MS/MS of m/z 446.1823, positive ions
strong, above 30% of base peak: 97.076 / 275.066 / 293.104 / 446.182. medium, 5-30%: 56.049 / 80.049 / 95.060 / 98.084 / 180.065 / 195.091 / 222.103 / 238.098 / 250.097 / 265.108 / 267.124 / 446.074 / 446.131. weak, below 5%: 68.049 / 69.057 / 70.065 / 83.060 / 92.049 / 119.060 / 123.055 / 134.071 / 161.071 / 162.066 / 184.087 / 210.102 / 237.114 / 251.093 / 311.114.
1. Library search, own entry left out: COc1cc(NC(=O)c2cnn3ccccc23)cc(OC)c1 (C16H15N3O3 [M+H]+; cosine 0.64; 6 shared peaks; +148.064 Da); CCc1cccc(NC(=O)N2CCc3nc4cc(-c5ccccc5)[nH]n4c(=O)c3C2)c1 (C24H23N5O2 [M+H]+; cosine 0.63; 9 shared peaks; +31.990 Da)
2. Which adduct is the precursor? [M+H]+
3. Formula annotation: C24H23N5O4
4. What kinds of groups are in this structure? methoxy; urea; benzene ring; pyrazole; pyrimidine
5. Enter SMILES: COc1cc(NC(=O)N2CCc3c(nc4cc(-c5ccccc5)[nH]n4c3=O)C2)cc(OC)c1
6. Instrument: Orbitrap ID-X
7. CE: stepped or merged NCE 20/30/60
